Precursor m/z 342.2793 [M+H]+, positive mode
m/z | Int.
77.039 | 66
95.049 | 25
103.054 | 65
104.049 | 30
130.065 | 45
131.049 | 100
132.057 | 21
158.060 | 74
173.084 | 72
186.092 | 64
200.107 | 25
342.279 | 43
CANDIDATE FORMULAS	C23H35NO (+0.5 ppm), C20H36FNO2 (-2.9 ppm), C18H35F4N (+4.3 ppm), C16H32FN7 (+5.0 ppm); 5 CHNOPSFCl formulas within 5 ppm
FORMULA	C23H35NO
FRAGMENTS	186.092 C12H12NO+, 173.084 C11H11NO+, 158.060 C10H8NO+, 130.065 C9H8N+, 77.039 C6H5+
SMILES	CCCCCCCCCCCCCc1cc(=O)c2ccccc2n1C
NAME	Dihydroevocarpine
MAIN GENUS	Tetradium
INSTRUMENT	Orbitrap ID-X, MSn scans merged into one pseudo-MS2
COLLISION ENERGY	merged NCE 20/40/60/75
